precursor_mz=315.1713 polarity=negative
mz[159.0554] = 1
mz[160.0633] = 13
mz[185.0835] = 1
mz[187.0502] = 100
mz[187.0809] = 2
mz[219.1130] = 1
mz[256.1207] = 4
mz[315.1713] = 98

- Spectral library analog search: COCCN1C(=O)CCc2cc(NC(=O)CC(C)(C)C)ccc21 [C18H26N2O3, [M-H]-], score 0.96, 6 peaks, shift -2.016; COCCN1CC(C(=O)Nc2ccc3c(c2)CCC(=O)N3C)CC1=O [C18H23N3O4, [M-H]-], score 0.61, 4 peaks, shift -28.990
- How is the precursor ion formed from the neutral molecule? [M-H]-
- What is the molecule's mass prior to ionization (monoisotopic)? 316.1787
- Candidate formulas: C16H26F2N2S (+0.3 ppm), C18H24N2O3 (-0.4 ppm), C15H28ClF3O (+1.6 ppm), C13H25ClN6O (+2.3 ppm); 14 CHNOPSFCl formulas within 5 ppm
- Formula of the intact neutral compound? C18H24N2O3
- Give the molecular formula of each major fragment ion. 256.1207 C15H16N2O2-; 187.0502 C10H7N2O2-; 160.0633 C9H8N2O-
- Any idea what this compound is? N-[1-(2-METHOXYETHYL)-2-OXO-1,2,3,4-TETRAHYDROQUINOLIN-6-YL]CYCLOPENTANECARBOXAMIDE
- Structure, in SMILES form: COCCN1C(=O)CCc2cc(NC(=O)C3CCCC3)ccc21
- Which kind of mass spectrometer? Orbitrap ID-X
- CE: stepped or merged NCE 20/60
